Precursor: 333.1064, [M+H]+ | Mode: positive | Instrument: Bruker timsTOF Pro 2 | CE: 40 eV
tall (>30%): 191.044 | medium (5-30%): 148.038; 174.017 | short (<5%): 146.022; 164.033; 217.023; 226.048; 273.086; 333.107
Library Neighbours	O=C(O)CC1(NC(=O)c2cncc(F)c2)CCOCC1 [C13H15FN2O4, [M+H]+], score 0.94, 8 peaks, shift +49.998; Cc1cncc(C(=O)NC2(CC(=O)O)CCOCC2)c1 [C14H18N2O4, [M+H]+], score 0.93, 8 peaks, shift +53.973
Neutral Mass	332.0984
Candidate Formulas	C16H19ClF2O3 (+0.1 ppm), C9H21FN4O4S2 (+0.9 ppm), C14H15F3N2O4 (+2.2 ppm), C12H20N4O3S2 (+4.3 ppm), C12H23F2O4PS (-9.5 ppm); 78 CHNOPSFCl formulas within 10 ppm
Formula	C14H15F3N2O4
Name	2-{4-[5-(trifluoromethyl)pyridine-3-amido]oxan-4-yl}acetic acid
Smiles	O=C(O)CC1(NC(=O)c2cncc(C(F)(F)F)c2)CCOCC1
